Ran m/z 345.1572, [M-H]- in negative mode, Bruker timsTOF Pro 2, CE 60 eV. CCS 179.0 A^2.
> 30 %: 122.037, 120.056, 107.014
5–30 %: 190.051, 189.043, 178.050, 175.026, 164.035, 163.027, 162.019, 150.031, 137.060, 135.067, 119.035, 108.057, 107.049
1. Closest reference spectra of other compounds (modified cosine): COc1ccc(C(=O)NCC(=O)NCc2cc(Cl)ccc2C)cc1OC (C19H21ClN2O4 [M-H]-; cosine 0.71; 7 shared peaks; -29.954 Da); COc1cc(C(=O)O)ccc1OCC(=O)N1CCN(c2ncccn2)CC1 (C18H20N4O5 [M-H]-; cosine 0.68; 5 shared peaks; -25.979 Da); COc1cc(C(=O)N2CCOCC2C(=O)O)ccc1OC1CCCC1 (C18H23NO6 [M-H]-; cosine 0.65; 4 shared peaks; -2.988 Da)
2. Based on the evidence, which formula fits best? C17H22N4O4
3. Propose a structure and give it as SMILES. n1cnc(C2CCOC2CN(C)C(=O)c2ccc(OC)c(OC)c2)[nH]1
